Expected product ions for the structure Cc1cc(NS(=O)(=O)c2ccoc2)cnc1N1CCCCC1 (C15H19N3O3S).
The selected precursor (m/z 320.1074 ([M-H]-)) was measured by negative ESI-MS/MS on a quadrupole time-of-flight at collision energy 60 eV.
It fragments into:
67.018 (254), 130.981 (1000) = C4H3O3S-, 132.056 (746), 145.064 (286), 147.080 (218), 174.066 (337), 184.089 (256), 188.119 (243)
Ion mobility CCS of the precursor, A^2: 189.9
